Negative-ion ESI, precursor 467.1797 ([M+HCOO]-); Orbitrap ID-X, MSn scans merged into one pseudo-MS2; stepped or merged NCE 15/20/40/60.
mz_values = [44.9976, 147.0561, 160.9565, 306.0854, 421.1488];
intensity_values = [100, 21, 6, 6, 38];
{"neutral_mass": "422.1817", "formula": "C22H25F3N2O3", "smiles": "Cc1cc(OC2CCN(C(=O)CCc3ccc(C(F)(F)F)cc3)CC2)cc(=O)n1C"}
